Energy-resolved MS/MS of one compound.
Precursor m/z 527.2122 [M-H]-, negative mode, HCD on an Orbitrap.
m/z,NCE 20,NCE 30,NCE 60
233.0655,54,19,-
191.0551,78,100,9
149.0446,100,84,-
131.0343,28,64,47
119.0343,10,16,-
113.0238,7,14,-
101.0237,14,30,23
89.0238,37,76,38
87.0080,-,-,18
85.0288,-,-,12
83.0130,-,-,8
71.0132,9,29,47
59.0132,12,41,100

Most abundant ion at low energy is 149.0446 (C5H9O5-); at high energy it is 59.0132 (C2H3O2-).
{"formula": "C25H36O12", "smiles": "OCC=CC#CC#CC=CCCC(CCO)OC1OC(CO)C(O)C(O)C1OC1OCC(O)C(O)C1O", "name": "Coreoside b"}
